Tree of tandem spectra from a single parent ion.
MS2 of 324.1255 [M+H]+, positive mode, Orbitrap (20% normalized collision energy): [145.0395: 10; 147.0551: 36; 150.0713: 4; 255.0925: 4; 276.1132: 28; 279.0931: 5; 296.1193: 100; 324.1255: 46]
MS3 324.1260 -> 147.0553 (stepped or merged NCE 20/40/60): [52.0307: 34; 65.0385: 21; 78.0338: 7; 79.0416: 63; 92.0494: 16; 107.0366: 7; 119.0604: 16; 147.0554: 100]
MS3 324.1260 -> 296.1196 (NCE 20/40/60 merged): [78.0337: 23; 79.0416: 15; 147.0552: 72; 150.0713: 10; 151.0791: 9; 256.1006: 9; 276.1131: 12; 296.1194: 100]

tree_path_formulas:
C17H15FN5O+ -(C9H8FN3)-> C8H7N2O+
C17H15FN5O+ -(N2)-> C17H15FN3O+
Formula: C17H14FN5O
Smiles: O=C(c1cncc(-n2ccnn2)c1)N1CCCc2ccc(F)cc21
